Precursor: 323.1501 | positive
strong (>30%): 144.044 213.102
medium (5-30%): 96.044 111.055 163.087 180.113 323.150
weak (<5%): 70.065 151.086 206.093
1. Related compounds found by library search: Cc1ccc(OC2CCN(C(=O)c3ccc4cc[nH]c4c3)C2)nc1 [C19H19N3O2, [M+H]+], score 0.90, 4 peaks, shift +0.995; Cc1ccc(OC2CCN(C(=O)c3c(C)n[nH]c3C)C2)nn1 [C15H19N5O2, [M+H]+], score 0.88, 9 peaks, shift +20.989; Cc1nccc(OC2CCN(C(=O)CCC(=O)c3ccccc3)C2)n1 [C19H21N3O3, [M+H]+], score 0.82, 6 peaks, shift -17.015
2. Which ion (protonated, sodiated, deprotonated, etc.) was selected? [M+H]+
3. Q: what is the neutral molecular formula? C18H18N4O2
4. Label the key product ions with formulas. 213.102 C13H13N2O+; 144.044 C9H6NO+; 96.044 C5H6NO+
5. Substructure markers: 70.065 = pyrrolinium (proline/pyrrolidine immonium)
6. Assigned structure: Cc1ccc(OC2CCN(C(=O)c3cc4ccccc4[nH]3)C2)nn1
7. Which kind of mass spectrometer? Orbitrap ID-X
8. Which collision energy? NCE 20
